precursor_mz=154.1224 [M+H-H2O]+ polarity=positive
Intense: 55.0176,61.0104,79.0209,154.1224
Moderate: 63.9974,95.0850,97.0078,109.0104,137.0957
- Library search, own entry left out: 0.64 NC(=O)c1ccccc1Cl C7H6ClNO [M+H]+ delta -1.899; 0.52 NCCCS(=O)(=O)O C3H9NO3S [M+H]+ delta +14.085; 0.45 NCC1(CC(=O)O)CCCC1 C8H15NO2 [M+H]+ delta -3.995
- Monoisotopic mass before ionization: 171.1259
- Suggest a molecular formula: C9H17NO2
- Which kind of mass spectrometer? Orbitrap ID-X
- CE: 30% (normalized)
